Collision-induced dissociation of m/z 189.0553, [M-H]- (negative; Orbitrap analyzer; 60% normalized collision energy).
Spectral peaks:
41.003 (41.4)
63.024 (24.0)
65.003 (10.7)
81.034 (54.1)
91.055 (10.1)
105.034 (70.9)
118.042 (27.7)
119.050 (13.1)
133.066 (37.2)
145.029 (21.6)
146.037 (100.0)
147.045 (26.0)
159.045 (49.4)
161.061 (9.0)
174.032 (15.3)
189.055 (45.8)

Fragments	174.032 C10H6O3-; 159.045 C10H7O2-; 147.045 C9H7O2-; 146.037 C9H6O2-; 145.029 C9H5O2-; 133.066 C9H9O-; 119.050 C8H7O-; 118.042 C8H6O-
Neutral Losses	CH3 (a methyl radical) to 174.032, CH2O (formaldehyde) to 159.045
Formula	C11H10O3
Smiles	c12cc(O)cc(C)c1cc(C)oc2=O
Name	7-Hydroxy-3,5-dimethyl-1H-isochromen-1-one
